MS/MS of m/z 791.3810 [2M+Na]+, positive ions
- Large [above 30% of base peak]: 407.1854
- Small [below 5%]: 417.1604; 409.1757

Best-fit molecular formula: C21H25FN4O2
Which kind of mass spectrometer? Bruker timsTOF Pro 2
Energy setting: 40 eV
